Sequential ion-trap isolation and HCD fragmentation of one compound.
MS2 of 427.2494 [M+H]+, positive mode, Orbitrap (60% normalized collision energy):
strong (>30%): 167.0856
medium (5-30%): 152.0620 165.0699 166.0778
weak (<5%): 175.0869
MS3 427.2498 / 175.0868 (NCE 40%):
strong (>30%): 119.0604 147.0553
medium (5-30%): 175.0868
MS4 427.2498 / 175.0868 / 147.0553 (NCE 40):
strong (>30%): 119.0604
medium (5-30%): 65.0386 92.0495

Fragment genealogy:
C27H31N4O+, minus C17H20N2 gives C10H11N2O+, minus C2H4 gives C8H7N2O+
{"formula": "C27H30N4O", "class": "Benzenoids > Benzene and substituted derivatives > Diphenylmethanes", "name": "oxatomide", "smiles": "O=c1[nH]c2ccccc2n1CCCN1CCN(C(c2ccccc2)c2ccccc2)CC1"}
